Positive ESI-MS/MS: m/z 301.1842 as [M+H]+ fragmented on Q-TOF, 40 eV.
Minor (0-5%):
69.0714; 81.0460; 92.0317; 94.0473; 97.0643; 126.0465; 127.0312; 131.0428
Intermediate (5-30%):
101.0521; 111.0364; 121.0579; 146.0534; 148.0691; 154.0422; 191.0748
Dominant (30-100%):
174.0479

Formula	C14H22F2N4O
Smiles	CC1(C)CCC(NC(=O)Nc2cnn(CC(F)F)c2)CC1
